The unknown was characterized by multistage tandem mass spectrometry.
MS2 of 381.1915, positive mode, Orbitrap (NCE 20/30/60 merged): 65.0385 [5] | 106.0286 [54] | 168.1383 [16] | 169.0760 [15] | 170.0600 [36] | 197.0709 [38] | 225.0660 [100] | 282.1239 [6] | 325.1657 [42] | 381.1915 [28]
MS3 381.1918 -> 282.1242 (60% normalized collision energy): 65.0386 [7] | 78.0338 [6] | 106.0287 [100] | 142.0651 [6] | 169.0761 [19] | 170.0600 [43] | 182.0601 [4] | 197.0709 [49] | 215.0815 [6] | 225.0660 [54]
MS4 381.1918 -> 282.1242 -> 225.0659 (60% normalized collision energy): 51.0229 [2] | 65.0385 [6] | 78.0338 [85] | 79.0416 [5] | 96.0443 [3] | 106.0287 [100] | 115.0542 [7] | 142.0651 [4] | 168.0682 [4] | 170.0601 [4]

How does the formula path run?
C21H25N4O3+ -(C5H9NO)-> C16H16N3O2+ -(C3H7N)-> C13H9N2O2+
adduct: [M+H]+
formula: C21H24N4O3
smiles: CCC(=O)N1CCCN(C(=O)c2cccc(NC(=O)c3cccnc3)c2)CC1
